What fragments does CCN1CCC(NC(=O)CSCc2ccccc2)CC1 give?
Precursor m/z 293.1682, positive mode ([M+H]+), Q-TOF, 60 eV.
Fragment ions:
**>30%** 91.0553 [C7H7+]
**5-30%** 112.1130 [C7H14N+], 84.0818 [C5H10N+], 110.0971 [C7H12N+]
**<5%** 82.0661 [C5H8N+]
CCS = 165.9
